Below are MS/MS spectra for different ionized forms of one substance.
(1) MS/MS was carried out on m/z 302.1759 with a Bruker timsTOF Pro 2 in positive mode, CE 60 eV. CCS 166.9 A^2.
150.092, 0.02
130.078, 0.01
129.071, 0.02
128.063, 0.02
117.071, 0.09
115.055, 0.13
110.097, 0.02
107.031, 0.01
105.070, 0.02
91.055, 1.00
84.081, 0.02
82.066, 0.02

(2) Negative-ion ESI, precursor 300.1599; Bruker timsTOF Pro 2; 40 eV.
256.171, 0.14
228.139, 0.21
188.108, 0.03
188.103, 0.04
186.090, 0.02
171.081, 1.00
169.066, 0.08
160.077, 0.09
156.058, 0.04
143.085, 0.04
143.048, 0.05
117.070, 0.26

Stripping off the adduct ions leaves 301.1686 from 302.1759 as [M+H]+; 301.1672 from 300.1599 as [M-H]-.
Q: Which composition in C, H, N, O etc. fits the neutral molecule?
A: C18H23NO3
Q: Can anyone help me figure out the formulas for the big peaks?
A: from the [M-H]- precursor, 256.171 C17H22NO-, 228.139 C15H18NO-, 171.081 C12H11O-, 160.077 C10H10NO-, 117.070 C9H9-
Q: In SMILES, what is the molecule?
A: c1cccc(CC2(C(=O)N3CCC(C)(C(=O)O)C3)CCC2)c1
